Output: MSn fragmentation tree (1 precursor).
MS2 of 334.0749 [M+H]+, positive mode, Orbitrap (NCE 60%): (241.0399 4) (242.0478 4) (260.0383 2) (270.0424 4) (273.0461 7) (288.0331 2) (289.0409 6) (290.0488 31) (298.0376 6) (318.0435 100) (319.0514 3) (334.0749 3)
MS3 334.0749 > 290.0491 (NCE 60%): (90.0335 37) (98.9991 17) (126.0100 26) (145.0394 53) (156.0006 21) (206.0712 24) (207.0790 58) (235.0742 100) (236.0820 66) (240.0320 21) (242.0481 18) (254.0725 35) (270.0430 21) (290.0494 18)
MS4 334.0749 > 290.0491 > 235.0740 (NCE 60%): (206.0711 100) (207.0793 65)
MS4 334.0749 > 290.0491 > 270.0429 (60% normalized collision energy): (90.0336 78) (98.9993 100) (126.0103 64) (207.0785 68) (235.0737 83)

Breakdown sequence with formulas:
C16H14ClFN3O2+ -(C2H4O)-> C14H10ClFN3O+ -(FH)-> C14H9ClN3O+
Question: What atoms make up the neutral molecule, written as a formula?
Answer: C16H13ClFN3O2
Question: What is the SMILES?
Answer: COc1cc2ncnc(Nc3ccc(Cl)cc3F)c2cc1OC
